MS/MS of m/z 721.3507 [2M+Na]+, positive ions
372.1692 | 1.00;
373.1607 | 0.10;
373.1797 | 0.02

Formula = C21H23N3O2
Fragments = 372.1692 C21H23N3NaO2+
Instrument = Bruker timsTOF Pro 2
Collision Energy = 20 eV
